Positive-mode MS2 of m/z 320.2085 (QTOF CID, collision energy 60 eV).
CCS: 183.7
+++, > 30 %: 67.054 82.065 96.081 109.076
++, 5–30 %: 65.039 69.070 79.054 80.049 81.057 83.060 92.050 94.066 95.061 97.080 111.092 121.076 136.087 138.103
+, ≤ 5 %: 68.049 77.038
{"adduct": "[M+H]+", "formula": "C16H25N5O2", "smiles": "CC(C)c1nc(CNC2(c3noc(C(C)C)n3)CCCC2)no1"}
